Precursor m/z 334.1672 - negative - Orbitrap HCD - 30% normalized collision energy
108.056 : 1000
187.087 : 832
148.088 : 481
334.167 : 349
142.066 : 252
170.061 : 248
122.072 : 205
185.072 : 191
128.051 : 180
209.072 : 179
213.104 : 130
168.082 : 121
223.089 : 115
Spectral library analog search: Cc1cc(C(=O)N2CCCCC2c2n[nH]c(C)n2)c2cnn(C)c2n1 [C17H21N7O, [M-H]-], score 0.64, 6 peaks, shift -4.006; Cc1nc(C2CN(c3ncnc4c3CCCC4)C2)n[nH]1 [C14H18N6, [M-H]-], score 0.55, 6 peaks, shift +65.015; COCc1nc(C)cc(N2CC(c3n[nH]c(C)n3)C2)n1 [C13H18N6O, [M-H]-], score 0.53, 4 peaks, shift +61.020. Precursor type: [M-H]-. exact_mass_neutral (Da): 335.1746. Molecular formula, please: C19H21N5O. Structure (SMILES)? Cc1ccc(N2CC(N(C)C(=O)Cc3c[nH]c4ccccc34)C2)nn1.
